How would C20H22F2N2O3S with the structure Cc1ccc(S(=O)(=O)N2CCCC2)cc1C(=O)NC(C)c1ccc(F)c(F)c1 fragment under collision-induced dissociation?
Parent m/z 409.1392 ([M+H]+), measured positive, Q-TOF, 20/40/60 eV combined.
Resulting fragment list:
# HIGH
141.051; 269.096
# MID
70.065; 101.039; 117.034; 121.045; 134.061; 409.139
Ion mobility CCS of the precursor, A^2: 193.6
